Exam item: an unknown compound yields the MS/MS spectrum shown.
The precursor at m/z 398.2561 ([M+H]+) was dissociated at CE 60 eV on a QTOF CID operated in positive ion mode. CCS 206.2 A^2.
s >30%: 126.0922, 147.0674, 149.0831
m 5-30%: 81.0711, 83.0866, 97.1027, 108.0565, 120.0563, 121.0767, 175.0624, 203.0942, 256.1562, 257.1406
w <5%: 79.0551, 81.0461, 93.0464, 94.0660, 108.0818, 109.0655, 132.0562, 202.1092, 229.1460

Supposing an [M+H]+ ion, M works out to 398.2561 - 1.0073 = 397.2488 Da.
10 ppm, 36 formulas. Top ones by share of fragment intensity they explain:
C20H36N3O3P -1.5 ppm, 100%
C21H36ClN3O2 -2.0 ppm, 99%
C22H31N5O2 +2.6 ppm, 100%
Result: C22H31N5O2 (+2.6 ppm, RDBE 10). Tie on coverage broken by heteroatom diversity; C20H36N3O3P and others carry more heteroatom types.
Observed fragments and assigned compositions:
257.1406 C14H17N4O+, loss of C8H15NO
203.0942 C10H11N4O+, loss of C12H21NO
175.0624 C8H7N4O+, loss of C14H25NO
149.0831 C7H9N4+, loss of C15H23NO2
147.0674 C7H7N4+, loss of C15H25NO2
126.0922 C7H12NO+, loss of C15H20N4O
81.0711 C6H9+, loss of C16H23N5O2
Fragment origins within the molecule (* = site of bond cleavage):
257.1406 *C1CCC(C(=O)Nc2cnc3[nH]nc(C)c3c2)CC1
175.0624 *C(=O)Nc1cnc2[nH]nc(C)c2c1
149.0831 *Nc1cnc2[nH]nc(C)c2c1
147.0674 *Nc1cnc2[nH]nc(C)c2c1
Answer: C22H31N5O2, Cc1n[nH]c2ncc(NC(=O)C3CCC(NC(=O)CC4CCCCC4)CC3)cc12
